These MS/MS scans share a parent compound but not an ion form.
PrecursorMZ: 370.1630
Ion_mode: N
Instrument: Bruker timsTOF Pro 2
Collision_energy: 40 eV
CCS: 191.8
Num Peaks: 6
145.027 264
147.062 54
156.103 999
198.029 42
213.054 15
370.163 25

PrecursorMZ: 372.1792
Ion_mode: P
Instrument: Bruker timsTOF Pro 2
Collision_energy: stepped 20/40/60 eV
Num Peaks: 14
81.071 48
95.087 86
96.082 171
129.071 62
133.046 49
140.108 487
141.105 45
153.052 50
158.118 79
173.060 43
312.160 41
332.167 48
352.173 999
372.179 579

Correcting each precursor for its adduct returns 371.1703 from 370.1630 as [M-H]-, 371.1719 from 372.1792 as [M+H]+.
Formula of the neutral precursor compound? C19H24F3NO3. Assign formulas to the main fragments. from the [M-H]- precursor, 198.029 C10H5F3O-; 156.103 C8H14NO2-; 147.062 C10H8F-; 145.027 C7H4F3-. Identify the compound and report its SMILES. CC(CC(=O)N1CCCC(CCC(=O)O)C1)c1ccccc1C(F)(F)F. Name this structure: 3-(1-{3-[2-(trifluoromethyl)phenyl]butanoyl}piperidin-3-yl)propanoic acid.
